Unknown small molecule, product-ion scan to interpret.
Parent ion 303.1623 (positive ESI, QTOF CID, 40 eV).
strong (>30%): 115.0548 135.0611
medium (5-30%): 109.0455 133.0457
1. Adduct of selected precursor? [M+H]+
2. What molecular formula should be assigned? C16H19FN4O
3. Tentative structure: OC1(Cn2ccnn2)CCN(CC=Cc2ccc(F)cc2)C1
